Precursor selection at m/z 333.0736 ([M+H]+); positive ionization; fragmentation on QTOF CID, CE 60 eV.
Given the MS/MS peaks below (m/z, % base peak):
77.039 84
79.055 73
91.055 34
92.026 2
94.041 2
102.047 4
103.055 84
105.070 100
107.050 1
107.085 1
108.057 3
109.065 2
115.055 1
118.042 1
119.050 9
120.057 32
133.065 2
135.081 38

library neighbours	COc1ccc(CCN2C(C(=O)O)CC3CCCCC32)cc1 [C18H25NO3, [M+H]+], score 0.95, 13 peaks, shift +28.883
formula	C16H16N2O2S2
fragments	135.081 C9H11O+, 120.057 C8H8O+, 119.050 C8H7O+, 105.070 C8H9+, 103.055 C8H7+, 91.055 C7H7+, 79.055 C6H7+, 77.039 C6H5+
smiles	COc1ccc(CCSc2nc3ccsc3c(=O)n2C)cc1
